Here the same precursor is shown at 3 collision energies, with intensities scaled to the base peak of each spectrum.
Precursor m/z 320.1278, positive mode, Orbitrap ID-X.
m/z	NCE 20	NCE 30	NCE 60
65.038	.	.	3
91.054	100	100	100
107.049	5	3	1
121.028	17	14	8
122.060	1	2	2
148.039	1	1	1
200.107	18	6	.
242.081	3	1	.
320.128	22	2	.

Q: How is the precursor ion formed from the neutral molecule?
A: [M+H]+
Q: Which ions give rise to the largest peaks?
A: 200.107 C13H14NO+; 121.028 C7H5O2+; 91.054 C7H7+
Q: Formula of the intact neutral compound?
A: C20H17NO3
Q: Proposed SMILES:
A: O=C(Nc1ccc(O)cc1)c1ccccc1OCc1ccccc1
Q: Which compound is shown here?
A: 2-(benzyloxy)-N-(4-hydroxyphenyl)benzamide
